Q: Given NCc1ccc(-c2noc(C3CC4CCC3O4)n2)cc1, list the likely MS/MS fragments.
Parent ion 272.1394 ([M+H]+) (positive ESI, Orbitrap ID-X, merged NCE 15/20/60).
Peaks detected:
77.038 (2, C6H5+), 79.054 (5, C6H7+), 81.033 (4, C5H5O+), 95.049 (6, C6H7O+), 97.064 (2, C6H9O+), 116.049 (4), 125.059 (3), 131.060 (13, C8H7N2+), 132.044 (70, C8H6NO+), 142.086 (3), 255.113 (100, C15H15N2O2+), 272.141 (2)
